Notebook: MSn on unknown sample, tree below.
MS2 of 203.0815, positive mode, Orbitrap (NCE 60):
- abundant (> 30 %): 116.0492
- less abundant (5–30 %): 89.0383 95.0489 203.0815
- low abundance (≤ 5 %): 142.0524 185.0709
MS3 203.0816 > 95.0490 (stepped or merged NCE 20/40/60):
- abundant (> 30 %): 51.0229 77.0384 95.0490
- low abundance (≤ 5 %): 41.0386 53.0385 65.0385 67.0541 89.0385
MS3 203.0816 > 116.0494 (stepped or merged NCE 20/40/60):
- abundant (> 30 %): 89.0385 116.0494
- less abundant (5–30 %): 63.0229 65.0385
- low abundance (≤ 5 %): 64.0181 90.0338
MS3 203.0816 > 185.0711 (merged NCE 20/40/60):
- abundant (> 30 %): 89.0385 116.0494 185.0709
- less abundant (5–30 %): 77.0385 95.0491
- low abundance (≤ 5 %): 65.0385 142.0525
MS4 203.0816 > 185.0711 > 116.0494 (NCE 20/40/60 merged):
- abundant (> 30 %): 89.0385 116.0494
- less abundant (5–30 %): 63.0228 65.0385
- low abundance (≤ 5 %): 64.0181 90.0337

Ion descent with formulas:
C11H11N2O2+ -(H2O)-> C11H9N2O+
- What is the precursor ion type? [M+H]+
- Give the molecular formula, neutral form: C11H10N2O2
- Compound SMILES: Cn1nc(C(=O)O)cc1-c1ccccc1
